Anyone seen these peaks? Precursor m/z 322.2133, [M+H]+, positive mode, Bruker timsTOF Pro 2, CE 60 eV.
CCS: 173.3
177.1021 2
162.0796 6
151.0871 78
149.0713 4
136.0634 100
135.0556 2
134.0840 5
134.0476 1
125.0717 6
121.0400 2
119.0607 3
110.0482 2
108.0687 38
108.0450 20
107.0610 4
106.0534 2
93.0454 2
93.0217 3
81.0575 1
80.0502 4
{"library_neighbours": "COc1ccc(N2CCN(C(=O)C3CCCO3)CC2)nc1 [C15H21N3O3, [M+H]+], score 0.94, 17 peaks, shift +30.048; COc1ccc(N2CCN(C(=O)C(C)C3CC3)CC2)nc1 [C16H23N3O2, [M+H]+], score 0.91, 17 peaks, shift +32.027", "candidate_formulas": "C14H28FN3O4 (-1.1 ppm), C17H27N3O3 (+2.4 ppm), C17H27F4N (-6.0 ppm); 14 CHNOPSFCl formulas within 10 ppm", "formula": "C17H27N3O3", "precursor_ion": "C17H28N3O3+", "smiles": "CCC(CC)(CO)C(=O)N1CCN(c2ccc(OC)cn2)CC1"}
